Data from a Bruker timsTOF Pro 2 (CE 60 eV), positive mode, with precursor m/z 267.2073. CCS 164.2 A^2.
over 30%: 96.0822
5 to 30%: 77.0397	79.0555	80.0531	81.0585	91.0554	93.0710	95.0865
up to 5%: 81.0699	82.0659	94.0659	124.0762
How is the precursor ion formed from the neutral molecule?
[M+H]+
Anyone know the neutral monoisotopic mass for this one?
266.1994
Precursor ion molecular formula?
C15H27N2O2+
Main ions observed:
96.0822 C6H10N+; 95.0865 C7H11+; 94.0659 C6H8N+; 93.0710 C7H9+; 91.0554 C7H7+; 81.0585 C5H7N+; 79.0555 C6H7+; 77.0397 C6H5+
Determine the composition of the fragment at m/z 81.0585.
C5H7N+
Loss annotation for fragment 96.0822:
C9H17NO2
What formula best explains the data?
C15H26N2O2
Rings/DBs:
4
Predicted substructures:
amide, alcohol, tertiary amine, piperidine
Which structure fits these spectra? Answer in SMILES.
CNC(=O)CC1(O)CCCN(CC2=CCCCC2)C1
